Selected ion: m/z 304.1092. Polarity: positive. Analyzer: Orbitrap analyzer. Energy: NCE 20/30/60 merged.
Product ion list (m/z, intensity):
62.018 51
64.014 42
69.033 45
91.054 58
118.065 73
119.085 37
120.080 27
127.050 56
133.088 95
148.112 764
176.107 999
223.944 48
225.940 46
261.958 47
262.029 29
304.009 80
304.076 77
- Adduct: [M+H]+
- Neutral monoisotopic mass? 303.1026
- Formula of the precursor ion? C17H19ClNO2+
- Assignment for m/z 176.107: C11H14NO+
- what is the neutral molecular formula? C17H18ClNO2
- Can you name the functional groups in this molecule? amide, benzene ring, aryl chloride
- Which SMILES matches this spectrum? CN(C(=O)C(C)(C)Oc1ccc(Cl)cc1)c1ccccc1
- Which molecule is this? 2-(4-chlorophenoxy)-N,2-dimethyl-N-phenylpropanamide
